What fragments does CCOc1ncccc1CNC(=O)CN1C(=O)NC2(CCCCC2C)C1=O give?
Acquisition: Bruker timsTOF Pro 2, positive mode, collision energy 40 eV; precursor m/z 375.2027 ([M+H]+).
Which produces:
strong (>30%): 108.045 [C6H6NO+] 136.076 [C8H10NO+]
medium (5-30%): 80.050 [C5H6N+] 92.050 [C6H6N+] 167.118 [C9H15N2O+] 195.113 [C10H15N2O2+]
weak (<5%): 78.034 [C5H4N+]
Ion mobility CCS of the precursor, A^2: 190.3
